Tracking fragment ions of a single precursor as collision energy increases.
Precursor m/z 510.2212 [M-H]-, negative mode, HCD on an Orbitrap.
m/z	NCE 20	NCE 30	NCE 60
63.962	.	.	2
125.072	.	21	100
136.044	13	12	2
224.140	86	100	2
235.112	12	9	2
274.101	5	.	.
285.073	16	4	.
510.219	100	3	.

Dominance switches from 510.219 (C23H36N5O4S2-) to 125.072 (C6H9N2O-) across the collision energy range.
- Assigned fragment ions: 285.073 C12H17N2O2S2-; 224.140 C11H18N3O2-; 136.044 C4H10NO2S-; 125.072 C6H9N2O-
- Predicted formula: C23H37N5O4S2
- Top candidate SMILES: CCNCCS(=O)(=O)NCC1(c2ccccc2)SC(NC(=O)C(C)(C)C)=NN1C(=O)C(C)(C)C
- Known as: Litronesib
